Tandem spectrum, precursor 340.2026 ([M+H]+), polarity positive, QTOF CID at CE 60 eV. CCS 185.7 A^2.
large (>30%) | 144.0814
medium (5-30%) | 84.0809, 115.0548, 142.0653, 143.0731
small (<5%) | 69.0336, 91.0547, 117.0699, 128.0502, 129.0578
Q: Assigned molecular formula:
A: C20H25N3O2
Q: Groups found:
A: amide; benzene ring; indole; piperidine
Q: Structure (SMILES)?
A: Cc1cccc2c(CC(=O)N3CCC(NC(=O)C4CC4)CC3)c[nH]c12
